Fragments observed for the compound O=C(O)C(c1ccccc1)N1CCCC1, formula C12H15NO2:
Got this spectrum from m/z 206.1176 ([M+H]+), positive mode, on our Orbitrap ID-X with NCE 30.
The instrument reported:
70.0650 ... 265; 72.0806 ... 507; 79.0541 ... 173; 107.0491 ... 424; 135.0440 ... 1000; 160.1120 ... 512; 206.1175 ... 315
